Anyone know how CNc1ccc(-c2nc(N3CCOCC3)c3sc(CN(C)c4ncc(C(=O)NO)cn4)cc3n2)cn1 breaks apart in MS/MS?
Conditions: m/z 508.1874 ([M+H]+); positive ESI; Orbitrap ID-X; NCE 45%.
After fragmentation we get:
72.0439 3 C3H6NO+
163.0609 13 C7H7N4O+
283.0886 4
296.0955 3 C15H14N5S+
328.1223 6 C16H18N5OS+
340.1227 5 C17H18N5OS+
341.1301 100
418.1661 7
490.1765 18 C23H24N9O2S+
